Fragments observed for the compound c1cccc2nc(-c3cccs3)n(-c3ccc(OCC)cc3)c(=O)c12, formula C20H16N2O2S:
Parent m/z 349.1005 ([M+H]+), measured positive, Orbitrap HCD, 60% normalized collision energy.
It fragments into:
mz:110.9896 ab:0.09; mz:182.0599 ab:0.16; mz:202.0320 ab:1.00; mz:212.0403 ab:0.13; mz:230.0635 ab:0.98; mz:237.0660 ab:0.24; mz:291.0592 ab:0.09; mz:321.0696 ab:0.12
